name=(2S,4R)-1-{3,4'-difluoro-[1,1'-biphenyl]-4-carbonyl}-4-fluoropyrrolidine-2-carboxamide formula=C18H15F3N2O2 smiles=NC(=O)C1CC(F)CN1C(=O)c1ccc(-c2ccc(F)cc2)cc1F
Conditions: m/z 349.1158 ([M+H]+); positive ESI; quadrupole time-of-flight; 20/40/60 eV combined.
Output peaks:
169.0469 <44>,
188.0441 <198>,
189.0515 <153> C12H7F2+,
217.0468 <1000>,
304.0949 <39> C17H13F3NO+,
332.0892 <36> C18H13F3NO2+,
333.0935 <28>
Collision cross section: 257.3
